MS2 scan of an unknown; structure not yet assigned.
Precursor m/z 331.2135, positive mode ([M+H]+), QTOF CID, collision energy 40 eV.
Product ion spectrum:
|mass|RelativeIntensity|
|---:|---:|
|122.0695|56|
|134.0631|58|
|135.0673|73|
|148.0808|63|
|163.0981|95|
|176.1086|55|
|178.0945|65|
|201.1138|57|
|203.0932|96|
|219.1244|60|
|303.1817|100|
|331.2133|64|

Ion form [M+H]+; neutral M computed as 331.2135 - 1.0073 = 330.2062.
With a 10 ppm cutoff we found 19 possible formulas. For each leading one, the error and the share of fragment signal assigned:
C9H28FN8O2P +1.6 ppm, 65%
C18H26N4O2 +2.0 ppm, 69%
C16H31N2O3P -3.0 ppm, 69%
C17H31ClN2O2 -3.6 ppm, 62%
C16H25F3N4 +9.4 ppm, 63%
Rather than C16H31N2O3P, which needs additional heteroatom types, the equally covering C18H26N4O2 is selected (+2.0 ppm, RDBE 8).
Major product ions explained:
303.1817 C16H23N4O2+, loss of ethylene (C2H4)
219.1244 C11H15N4O+, loss of C7H12O
203.0932 C10H11N4O+, loss of C8H16O
163.0981 C8H11N4+, loss of C10H16O2
135.0673 C6H7N4+, loss of C12H20O2
This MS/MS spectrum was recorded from c1cnc(N2CCOC3(CCC3)C2)c(N2CCOC3(CCC3)C2)n1, which has the formula C18H26N4O2.
